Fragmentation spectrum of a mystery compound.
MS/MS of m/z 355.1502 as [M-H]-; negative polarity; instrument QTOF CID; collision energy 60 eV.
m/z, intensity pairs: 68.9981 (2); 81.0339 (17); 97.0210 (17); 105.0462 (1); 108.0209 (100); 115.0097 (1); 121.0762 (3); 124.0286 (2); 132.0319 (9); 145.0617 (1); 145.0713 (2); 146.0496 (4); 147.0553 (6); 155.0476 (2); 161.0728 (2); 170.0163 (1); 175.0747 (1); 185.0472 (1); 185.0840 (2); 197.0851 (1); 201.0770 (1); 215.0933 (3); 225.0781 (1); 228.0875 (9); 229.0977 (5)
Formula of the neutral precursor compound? C15H19F3N6O
Candidate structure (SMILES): c1(C2CNCC2C(=O)Nc2cnn(CC(F)(F)F)c2)cnn(C)c1C
